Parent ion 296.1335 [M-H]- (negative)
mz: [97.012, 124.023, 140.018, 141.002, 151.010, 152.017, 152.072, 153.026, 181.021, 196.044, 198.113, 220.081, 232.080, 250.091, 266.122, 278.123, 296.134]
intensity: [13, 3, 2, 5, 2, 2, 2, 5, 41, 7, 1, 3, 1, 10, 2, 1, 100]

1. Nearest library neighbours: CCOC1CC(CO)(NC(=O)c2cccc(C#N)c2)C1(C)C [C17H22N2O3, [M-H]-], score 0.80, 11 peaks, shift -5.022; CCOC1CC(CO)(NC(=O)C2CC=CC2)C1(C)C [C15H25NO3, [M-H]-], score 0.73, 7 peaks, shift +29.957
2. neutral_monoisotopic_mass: 297.1399
3. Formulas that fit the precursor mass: C13H17F2N5O (+2.2 ppm), C15H23NO3S (+3.1 ppm), C10H24ClN5OS (+5.9 ppm); 20 CHNOPSFCl formulas within 10 ppm
4. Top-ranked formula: C15H23NO3S
5. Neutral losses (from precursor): C2H6O (ethanol) to 250.091
6. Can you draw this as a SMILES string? CCOC1CC(CO)(NC(=O)c2cscc2C)C1(C)C
7. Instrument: Bruker timsTOF Pro 2
8. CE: stepped 20/40/60 eV
